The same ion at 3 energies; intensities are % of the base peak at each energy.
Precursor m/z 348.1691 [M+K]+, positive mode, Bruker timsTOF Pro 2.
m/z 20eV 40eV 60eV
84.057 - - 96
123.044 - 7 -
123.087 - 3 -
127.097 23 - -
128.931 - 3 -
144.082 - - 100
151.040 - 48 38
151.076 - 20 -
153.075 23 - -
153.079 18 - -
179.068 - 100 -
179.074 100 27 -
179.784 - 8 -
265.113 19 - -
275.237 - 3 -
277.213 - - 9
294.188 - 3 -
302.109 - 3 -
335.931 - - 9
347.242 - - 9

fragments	153.079 C6H14KN2+, 151.076 C9H11O2+, 127.097 C7H13NO+
formula	C16H27N3O3
smiles	COCC1CCC(NC(=O)N2CCN(C3CC3)C(=O)C2)CC1
name	4-cyclopropyl-N-[4-(methoxymethyl)cyclohexyl]-3-oxopiperazine-1-carboxamide
